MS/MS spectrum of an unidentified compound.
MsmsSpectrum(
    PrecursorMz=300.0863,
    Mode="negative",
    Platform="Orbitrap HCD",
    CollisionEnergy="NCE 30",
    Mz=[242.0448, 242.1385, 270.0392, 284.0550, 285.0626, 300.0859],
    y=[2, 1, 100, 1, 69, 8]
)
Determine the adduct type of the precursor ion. [M-H]-. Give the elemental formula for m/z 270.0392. C14H8NO5-. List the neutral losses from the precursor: CH3 (a methyl radical) to 285.0626. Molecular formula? C16H15NO5. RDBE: 10. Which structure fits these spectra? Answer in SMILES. COc1cc2c(c(O)c1OC)c(=O)c1cccc(O)c1n2C. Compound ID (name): 1,5-dihydroxy-2,3-dimethoxy-10-methyl-9-acridone.
